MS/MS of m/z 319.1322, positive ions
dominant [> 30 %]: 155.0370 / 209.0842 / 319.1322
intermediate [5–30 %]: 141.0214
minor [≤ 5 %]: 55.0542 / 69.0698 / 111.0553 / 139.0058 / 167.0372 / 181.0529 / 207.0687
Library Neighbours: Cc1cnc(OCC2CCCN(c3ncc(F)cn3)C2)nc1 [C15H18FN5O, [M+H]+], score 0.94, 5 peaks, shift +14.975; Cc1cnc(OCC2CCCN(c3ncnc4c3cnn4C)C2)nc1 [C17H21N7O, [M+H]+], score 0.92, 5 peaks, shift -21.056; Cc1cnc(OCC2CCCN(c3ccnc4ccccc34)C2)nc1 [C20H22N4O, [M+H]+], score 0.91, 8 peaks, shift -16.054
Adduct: [M+H]+
Candidate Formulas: C8H21Cl2FN8 (-0.3 ppm), C16H19ClN4O (+0.6 ppm), C13H19F5O3 (-1.6 ppm), C21H18O3 (-2.1 ppm), C10H20F2N2O7 (+3.4 ppm); 26 CHNOPSFCl formulas within 5 ppm
Formula: C16H19ClN4O
Fragments: 209.0842 C11H14ClN2+, 207.0687 C11H12ClN2+, 155.0370 C7H8ClN2+, 141.0214 C6H6ClN2+, 55.0542 C4H7+
Smiles: Cc1cnc(OCC2CCCN(c3ccncc3Cl)C2)nc1
Instrument: Orbitrap ID-X
Collision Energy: merged NCE 20/30/60
